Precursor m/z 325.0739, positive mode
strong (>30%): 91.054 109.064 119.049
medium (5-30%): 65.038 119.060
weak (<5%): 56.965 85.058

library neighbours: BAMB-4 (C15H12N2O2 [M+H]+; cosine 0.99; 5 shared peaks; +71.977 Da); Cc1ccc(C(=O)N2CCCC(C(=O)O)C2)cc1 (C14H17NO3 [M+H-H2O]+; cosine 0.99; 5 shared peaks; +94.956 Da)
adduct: [M+H]+
candidate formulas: C18H13ClN2O2 (+0.2 ppm), C9H14F5N2O3P (+1.2 ppm), C10H17ClN4O4S (+2.2 ppm), C13H13ClF4N2O (+4.2 ppm); 44 CHNOPSFCl formulas within 5 ppm
formula: C18H13ClN2O2
precursor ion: C18H14ClN2O2+
smiles: c1ccc(-c2nnc(Cl)cc2OC(=O)c2ccc(C)cc2)cc1
instrument: Orbitrap ID-X
collision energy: NCE 60%
